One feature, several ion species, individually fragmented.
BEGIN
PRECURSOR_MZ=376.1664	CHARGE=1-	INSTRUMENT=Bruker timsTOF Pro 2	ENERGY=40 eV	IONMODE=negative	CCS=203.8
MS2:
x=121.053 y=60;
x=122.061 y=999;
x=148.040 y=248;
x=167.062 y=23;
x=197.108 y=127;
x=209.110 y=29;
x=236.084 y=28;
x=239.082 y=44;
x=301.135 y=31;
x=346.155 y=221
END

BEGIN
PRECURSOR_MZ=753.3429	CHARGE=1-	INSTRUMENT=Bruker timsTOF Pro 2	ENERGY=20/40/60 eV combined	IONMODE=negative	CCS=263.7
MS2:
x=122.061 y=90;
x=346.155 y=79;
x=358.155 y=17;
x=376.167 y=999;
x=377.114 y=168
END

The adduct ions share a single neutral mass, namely 377.1737 from 376.1664 as [M-H]-, 377.1751 from 753.3429 as [2M-H]-.
{"formula": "C22H23N3O3", "fragments": "from the [M-H]- precursor, 346.155 C21H20N3O2-, 197.108 C13H13N2-, 148.040 C8H6NO2-, 122.061 C7H8NO-, 121.053 C7H7NO-", "smiles": "Cc1ccc(NC(=O)C2CCOC2c2cnn(Cc3ccccc3)c2)c(O)c1"}
